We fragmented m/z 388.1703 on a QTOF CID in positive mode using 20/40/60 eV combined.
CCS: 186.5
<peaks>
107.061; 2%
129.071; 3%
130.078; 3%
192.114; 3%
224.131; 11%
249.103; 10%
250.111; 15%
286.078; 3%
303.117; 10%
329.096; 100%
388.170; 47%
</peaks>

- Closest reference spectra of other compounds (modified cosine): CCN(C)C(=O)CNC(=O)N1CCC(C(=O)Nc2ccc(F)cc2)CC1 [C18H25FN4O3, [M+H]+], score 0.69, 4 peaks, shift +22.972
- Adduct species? [M+H]+
- Molecular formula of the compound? C20H25N3O3S
- Assigned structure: CCCNC(=O)c1ccc(N2CCc3ccc(S(C)(=O)=O)cc3CC2)nc1
- Name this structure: 6-(7-methanesulfonyl-2,3,4,5-tetrahydro-1H-3-benzazepin-3-yl)-N-propylpyridine-3-carboxamide
